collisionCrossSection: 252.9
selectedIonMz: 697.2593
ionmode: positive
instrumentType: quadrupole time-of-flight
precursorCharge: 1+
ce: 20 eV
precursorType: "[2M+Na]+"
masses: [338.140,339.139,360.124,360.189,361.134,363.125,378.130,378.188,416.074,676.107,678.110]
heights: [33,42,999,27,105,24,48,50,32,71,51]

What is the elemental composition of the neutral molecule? C17H23NO4S. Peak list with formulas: 360.124 C17H23NNaO4S+.
